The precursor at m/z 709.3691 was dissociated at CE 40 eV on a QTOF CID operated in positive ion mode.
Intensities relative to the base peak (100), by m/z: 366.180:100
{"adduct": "[2M+Na]+", "formula": "C19H25N3O3", "smiles": "CCCc1nc(C(NC(=O)COC2CCCC2)c2ccccc2)no1"}
